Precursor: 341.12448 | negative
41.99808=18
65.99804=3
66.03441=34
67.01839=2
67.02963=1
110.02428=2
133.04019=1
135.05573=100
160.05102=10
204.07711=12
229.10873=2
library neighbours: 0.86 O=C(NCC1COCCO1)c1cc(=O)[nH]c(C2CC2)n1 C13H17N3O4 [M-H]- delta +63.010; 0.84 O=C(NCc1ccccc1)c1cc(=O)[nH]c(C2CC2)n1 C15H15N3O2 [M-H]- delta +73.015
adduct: [M-H]-
formula: C17H18N4O4
precursor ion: C17H17N4O4-
groups: amide, piperazine, furan, pyrimidine
smiles: O=C(c1ccoc1)N1CCN(C(=O)c2cc(=O)[nH]c(C3CC3)n2)CC1
instrument: Orbitrap ID-X
collision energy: 60% (normalized)
